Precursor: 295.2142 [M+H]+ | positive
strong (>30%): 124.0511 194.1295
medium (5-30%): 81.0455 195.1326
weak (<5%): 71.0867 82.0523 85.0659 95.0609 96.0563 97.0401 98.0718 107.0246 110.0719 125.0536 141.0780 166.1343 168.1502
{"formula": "C15H26N4O2", "smiles": "N(C(=O)Nc1cnn(CCC(C)C)c1C)C1(C)CCOC1", "instrument": "Bruker timsTOF Pro 2", "collision_energy": "40 eV", "ccs": "176.8"}
